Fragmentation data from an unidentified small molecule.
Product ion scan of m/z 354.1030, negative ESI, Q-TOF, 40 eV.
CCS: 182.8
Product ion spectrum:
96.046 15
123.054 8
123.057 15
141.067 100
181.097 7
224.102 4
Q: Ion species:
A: [M-H]-
Q: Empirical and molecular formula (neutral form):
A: C16H19ClFN3O3
Q: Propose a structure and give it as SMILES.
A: CC(CNC(=O)C1CCCC(=O)N1)NC(=O)c1ccc(F)cc1Cl
